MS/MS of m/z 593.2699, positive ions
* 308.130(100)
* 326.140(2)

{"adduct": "[2M+Na]+", "neutral_mass": "285.1399", "formula": "C14H23NO3S", "instrument": "Bruker timsTOF Pro 2", "collision_energy": "20 eV", "ccs": "252.5"}
